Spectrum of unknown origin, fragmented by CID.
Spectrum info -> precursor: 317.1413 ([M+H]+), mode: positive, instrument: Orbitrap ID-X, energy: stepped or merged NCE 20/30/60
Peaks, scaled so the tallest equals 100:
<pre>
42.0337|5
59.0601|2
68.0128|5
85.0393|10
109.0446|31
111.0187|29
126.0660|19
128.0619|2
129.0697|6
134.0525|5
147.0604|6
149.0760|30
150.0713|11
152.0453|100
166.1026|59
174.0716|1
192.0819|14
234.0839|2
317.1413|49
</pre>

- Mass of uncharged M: 316.1336
- Which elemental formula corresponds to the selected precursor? C16H18FN4O2+
- Which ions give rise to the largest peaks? 192.0819 C11H11FNO+, 166.1026 C10H13FN+, 152.0453 C6H6N3O2+, 150.0713 C9H9FN+, 149.0760 C10H10F+, 126.0660 C5H8N3O+, 109.0446 C7H6F+, 85.0393 C3H5N2O+
- m/z 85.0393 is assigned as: C3H5N2O+
- Loss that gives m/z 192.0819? C5H7N3O
- Class-specific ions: 109.0446 = fluorobenzyl
- Which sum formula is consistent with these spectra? C16H17FN4O2
- Anyone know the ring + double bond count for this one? 10
- Structural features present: methoxy, urea, benzene ring, pyrimidine, aryl fluoride
- Which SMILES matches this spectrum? COc1cc(NC(=O)N2CCc3cccc(F)c3C2C)ncn1
